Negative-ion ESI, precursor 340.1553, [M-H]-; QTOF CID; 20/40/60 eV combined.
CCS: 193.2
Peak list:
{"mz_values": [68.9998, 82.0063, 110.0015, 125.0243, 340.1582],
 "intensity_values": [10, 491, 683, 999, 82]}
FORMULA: C20H23NO4
SMILES: COc1coc(C(=O)NCC2(c3ccc(C)c(C)c3)CCC2)cc1=O
